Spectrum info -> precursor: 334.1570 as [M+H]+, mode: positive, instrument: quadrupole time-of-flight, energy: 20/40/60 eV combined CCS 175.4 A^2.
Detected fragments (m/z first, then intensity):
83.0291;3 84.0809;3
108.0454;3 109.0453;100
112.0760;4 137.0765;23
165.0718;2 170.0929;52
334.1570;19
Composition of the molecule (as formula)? C17H20FN3O3. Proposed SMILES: CC(Cc1ccccc1F)C(=O)N1CCC(c2n[nH]c(=O)o2)CC1.
